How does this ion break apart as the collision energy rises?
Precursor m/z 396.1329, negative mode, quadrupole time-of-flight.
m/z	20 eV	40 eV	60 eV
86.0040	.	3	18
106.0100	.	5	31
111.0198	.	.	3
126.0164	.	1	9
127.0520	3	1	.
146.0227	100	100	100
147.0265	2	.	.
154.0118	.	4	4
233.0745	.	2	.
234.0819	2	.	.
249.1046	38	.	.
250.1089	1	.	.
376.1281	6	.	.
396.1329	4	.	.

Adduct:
[M-H]-
Main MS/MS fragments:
249.1046 C13H14FN2O2-; 146.0227 C6H3F3N-; 106.0100 C6HFN-
Molecular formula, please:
C19H19F4N3O2
Report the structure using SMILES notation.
CN(CC(=O)NCCc1ccc(F)cc1)CC(=O)Nc1ccc(F)c(F)c1F
